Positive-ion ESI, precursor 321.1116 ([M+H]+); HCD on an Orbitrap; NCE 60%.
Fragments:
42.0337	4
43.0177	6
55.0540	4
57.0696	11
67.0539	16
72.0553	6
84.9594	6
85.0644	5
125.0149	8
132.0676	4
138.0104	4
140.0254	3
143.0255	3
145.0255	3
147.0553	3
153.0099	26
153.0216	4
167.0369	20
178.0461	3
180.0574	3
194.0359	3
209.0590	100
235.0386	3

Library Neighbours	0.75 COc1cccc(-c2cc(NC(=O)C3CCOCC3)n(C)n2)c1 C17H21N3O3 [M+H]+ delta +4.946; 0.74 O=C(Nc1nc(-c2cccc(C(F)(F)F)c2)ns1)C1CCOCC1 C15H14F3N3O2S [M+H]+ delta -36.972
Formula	C15H17ClN4O2
Fragments	209.0590 C9H10ClN4+, 125.0149 C7H6Cl+, 85.0644 C5H9O+, 67.0539 C5H7+, 57.0696 C4H9+, 55.0540 C4H7+, 43.0177 C2H3O+, 42.0337 C2H4N+
Diagnostic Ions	125.0149 = chlorobenzyl, 57.0696 = butyl cation
Groups	amide; benzene ring; aryl chloride
Smiles	Cn1nc(-c2ccccc2Cl)nc1NC(=O)C1CCOCC1
Name	N-[3-(2-chlorophenyl)-1-methyl-1H-1,2,4-triazol-5-yl]oxane-4-carboxamide
